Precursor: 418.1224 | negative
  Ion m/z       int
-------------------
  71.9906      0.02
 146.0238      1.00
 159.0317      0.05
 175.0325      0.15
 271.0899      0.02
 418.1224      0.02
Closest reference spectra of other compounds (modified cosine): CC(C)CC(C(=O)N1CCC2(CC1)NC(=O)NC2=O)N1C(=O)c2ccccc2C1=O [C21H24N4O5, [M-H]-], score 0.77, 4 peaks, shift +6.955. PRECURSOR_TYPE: [M-H]-. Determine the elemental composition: C23H21N3O3S. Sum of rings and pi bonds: 15. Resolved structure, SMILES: CC(C)CC(C(=O)Nc1nc(-c2ccccc2)cs1)N1C(=O)c2ccccc2C1=O. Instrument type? Orbitrap ID-X. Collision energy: NCE 45.
